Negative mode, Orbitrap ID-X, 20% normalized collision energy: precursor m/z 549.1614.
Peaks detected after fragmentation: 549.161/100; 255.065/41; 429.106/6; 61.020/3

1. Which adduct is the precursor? [M-H]-
2. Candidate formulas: C26H30O13 (+0.1 ppm), C29H33Cl2FO5 (-0.4 ppm), C18H25F3N10O5S (+0.8 ppm), C28H25ClF2N6O2 (-1.6 ppm), C16H32Cl2N8O9 (+3.2 ppm); 316 CHNOPSFCl formulas within 5 ppm
3. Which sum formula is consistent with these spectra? C26H30O13
4. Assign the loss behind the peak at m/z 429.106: C8H8O
5. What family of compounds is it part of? Phenylpropanoids and polyketides > Flavonoids
6. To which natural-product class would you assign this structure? Shikimates and Phenylpropanoids; Flavonoids
7. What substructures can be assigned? ketone; phenol; alcohol; glycoside; benzene ring
8. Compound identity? Licraside
9. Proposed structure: O=C(C=Cc1ccc(O)cc1)c1ccc(OC2OC(CO)C(O)C(O)C2OC2OCC(O)(CO)C2O)cc1O
